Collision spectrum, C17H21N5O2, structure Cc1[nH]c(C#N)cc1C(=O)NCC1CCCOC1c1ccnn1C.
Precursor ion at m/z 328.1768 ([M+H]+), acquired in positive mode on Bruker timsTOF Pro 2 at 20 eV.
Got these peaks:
<peaks>
133.040: 14
167.119: 100
179.118: 42
196.145: 6
328.178: 23
</peaks>
